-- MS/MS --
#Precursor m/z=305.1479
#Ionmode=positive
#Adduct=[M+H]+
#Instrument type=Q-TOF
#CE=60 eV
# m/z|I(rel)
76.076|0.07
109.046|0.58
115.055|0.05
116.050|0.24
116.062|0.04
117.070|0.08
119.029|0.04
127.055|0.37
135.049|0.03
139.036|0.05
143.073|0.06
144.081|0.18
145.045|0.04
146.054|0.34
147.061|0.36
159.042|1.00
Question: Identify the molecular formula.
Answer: C14H19F3N2O2
Question: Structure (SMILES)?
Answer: CC(CO)NC(=O)NC(C)Cc1ccccc1C(F)(F)F
